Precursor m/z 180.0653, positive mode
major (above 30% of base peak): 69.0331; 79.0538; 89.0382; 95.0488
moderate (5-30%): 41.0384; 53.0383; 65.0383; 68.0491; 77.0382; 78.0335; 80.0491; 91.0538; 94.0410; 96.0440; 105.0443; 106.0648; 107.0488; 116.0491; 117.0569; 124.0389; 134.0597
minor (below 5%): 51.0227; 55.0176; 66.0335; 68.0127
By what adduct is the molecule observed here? [M+H]+
Formulas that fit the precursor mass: C7H11F2NS (0.0 ppm), C9H9NO3 (-1.2 ppm), C4H10ClN5O (+3.6 ppm)
Which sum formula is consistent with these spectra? C9H9NO3
Main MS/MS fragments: 134.0597 C8H8NO+, 124.0389 C6H6NO2+, 117.0569 C8H7N+, 116.0491 C8H6N+, 106.0648 C7H8N+
Any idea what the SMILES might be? C1CC1c1cc(C(=O)O)cc(=O)[nH]1
Instrument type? Orbitrap ID-X
Energy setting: 60% (normalized)
